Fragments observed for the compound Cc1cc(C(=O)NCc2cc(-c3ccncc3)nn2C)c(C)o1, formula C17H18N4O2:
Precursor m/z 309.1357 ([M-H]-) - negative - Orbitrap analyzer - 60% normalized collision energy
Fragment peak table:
intense (> 30 %) at m/z 54.0346 122.0247 [C6H4NO2-].
moderate (5–30 %) at m/z 95.0501 [C6H7O-] 41.9982 [CNO-] 108.0454 [C6H6NO-] 103.0301 158.0726 [C9H8N3-] 41.0030 [C2HO-] 93.0346 [C6H5O-].
faint (≤ 5 %) at m/z 52.0190 150.0562 [C8H8NO2-].
